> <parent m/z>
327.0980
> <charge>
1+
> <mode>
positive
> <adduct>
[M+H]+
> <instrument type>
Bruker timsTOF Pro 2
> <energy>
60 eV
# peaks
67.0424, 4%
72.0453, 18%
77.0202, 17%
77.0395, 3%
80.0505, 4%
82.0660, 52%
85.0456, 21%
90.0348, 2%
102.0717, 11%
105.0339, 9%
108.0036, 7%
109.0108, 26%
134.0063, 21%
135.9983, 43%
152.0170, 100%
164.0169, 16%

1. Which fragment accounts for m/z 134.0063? C7H4NS+
2. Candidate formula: C15H16F2N2O2S
3. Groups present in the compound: amide; benzene ring
4. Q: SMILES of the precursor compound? c1cccc2c(=O)n(CCC(=O)NC3(C)CC(F)(F)C3)sc12
